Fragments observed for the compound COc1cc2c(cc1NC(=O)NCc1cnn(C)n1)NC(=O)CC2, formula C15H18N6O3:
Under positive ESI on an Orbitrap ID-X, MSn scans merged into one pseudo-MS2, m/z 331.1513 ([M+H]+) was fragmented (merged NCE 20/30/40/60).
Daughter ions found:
m/z abundance
178.0736 100
193.0970 100
96.0554 86
113.0819 51
69.0446 33
177.0658 19
132.0443 18
43.0291 16
150.0786 15
122.0599 14
104.0494 13
160.0392 13
161.0708 12
149.0708 11
42.0338 5
114.0659 5
135.0552 4
137.0709 4
133.0758 4
124.0630 4
